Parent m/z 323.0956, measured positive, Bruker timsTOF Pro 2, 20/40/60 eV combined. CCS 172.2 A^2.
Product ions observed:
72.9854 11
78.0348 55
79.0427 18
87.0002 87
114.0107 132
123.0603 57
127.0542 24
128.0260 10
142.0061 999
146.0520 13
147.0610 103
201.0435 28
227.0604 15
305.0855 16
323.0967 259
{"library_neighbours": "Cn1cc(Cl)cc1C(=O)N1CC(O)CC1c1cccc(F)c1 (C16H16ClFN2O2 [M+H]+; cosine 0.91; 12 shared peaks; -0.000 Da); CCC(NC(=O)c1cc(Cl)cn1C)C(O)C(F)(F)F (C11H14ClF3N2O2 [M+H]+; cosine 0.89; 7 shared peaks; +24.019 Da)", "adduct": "[M+H]+", "neutral_mass": "322.0884", "formula": "C16H16ClFN2O2", "precursor_ion": "C16H17ClFN2O2+", "fragments": "147.0610 C10H8F+; 123.0603 C8H8F+; 114.0107 C5H5ClN+", "smiles": "Cn1cc(Cl)cc1C(=O)N1CC(O)CC1c1ccc(F)cc1", "name": "1-(4-chloro-1-methyl-1H-pyrrole-2-carbonyl)-5-(4-fluorophenyl)pyrrolidin-3-ol"}
